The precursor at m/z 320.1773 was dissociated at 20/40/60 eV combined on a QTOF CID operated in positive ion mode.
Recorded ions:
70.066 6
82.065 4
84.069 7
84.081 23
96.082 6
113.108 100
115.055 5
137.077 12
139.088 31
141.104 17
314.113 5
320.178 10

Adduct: [M+H]+
Formula: C17H22FN3O2
Smiles: N1(C2CC2)CCN(C(=O)NCCc2ccc(F)cc2C)CC1=O
Name: 4-cyclopropyl-N-[2-(4-fluoro-2-methylphenyl)ethyl]-3-oxopiperazine-1-carboxamide
